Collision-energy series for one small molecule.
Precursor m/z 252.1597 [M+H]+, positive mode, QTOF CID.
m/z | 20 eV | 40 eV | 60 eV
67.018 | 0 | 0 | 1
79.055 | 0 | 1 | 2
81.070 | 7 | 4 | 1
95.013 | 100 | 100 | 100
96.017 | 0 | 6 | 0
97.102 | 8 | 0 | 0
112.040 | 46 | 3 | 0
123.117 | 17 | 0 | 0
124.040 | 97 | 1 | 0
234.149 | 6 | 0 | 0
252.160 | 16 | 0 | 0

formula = C14H21NO3
smiles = CC(C)(C)C1OCCC1CNC(=O)c1ccco1
name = N-{[(2S,3R)-2-tert-butyloxolan-3-yl]methyl}furan-2-carboxamide
